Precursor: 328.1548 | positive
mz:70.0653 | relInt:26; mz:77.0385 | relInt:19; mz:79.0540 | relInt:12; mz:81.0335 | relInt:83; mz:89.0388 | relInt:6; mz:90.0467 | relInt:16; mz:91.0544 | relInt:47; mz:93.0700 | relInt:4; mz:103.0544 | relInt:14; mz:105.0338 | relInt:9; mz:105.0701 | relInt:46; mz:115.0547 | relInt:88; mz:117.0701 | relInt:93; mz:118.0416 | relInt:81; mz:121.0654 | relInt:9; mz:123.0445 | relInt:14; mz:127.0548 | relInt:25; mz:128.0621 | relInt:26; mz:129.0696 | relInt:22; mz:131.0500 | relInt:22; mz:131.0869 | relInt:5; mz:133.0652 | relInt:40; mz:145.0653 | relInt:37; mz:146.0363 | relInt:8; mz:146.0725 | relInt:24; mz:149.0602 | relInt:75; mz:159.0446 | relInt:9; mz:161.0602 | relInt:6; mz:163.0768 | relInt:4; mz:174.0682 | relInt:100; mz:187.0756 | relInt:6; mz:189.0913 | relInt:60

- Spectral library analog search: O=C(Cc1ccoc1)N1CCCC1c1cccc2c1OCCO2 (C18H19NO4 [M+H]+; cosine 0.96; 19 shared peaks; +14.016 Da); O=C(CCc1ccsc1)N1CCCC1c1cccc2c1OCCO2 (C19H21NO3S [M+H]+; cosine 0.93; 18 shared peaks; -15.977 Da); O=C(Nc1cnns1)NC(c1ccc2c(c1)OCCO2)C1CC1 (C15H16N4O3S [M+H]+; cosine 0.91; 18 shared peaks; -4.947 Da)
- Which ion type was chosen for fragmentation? [M+H]+
- Formula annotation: C19H21NO4
- Interpret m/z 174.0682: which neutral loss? C8H12NO2
- Report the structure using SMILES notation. O=C(CCc1ccco1)N1CCCC1c1ccc2c(c1)OCCO2
- Instrument: Bruker timsTOF Pro 2
- Collision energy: 60 eV
- CCS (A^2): 176.9
